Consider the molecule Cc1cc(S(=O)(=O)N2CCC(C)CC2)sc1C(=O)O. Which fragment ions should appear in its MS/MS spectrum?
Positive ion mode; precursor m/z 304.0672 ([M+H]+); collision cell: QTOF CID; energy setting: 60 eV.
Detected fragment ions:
m/z (Th)|height|label
68.9807|5|
84.0820|25|C5H10N+
84.9755|2|
94.9961|39|C5H3S+
98.0975|100|C6H12N+
113.0061|2|C5H5OS+
